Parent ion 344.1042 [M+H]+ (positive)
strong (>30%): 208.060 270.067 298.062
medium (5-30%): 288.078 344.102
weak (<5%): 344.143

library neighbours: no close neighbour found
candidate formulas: C17H14FN3O4 (+0.3 ppm), C14H27Cl2NS2 (+2.1 ppm), C12H23ClFN3OS2 (+4.1 ppm), C18H15F2N3S (+4.2 ppm); 44 CHNOPSFCl formulas within 5 ppm
formula: C17H14FN3O4
neutral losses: C2H6O (ethanol) to 298.062
smiles: CCOC(=O)Cn1cc(-c2nc(-c3ccccc3F)no2)ccc1=O
instrument: Orbitrap ID-X
collision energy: NCE 20%
